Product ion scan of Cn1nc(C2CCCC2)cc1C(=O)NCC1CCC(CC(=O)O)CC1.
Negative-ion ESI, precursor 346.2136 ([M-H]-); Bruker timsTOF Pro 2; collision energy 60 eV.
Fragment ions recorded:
94.0660 , 76
120.0812 , 597
122.0969 , 1000
152.1067 , 195
153.0913 , 259
196.0991 , 438
Collision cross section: 189.7
